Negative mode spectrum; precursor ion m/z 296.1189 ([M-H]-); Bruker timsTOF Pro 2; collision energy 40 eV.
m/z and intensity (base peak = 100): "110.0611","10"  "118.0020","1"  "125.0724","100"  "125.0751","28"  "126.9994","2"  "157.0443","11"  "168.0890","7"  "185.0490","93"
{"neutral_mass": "297.1259", "formula": "C12H19N5O2S", "smiles": "C=CCNC(=O)C(C)Sc1nnnn1C1CCOCC1", "name": "2-{[1-(oxan-4-yl)-1H-1,2,3,4-tetrazol-5-yl]sulfanyl}-N-(prop-2-en-1-yl)propanamide"}
